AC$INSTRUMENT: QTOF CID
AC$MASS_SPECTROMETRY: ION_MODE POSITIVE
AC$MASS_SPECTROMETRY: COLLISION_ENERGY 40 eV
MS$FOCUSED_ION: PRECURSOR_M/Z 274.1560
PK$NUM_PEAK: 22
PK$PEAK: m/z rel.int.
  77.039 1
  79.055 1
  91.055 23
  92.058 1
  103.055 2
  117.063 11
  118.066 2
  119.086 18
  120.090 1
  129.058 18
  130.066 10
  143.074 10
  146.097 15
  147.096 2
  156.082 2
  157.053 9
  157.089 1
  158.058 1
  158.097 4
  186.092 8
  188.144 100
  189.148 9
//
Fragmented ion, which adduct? [M+H]+
Anyone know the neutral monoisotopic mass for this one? 273.1477
What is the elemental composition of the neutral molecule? C15H19N3O2
Give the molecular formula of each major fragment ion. 119.086 C9H11+; 91.055 C7H7+
Any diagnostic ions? 91.055 = benzyl/tropylium
Structural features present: carboxylic acid, benzene ring
Structure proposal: CCCc1c(C(=O)O)nnn1-c1cccc(C(C)C)c1
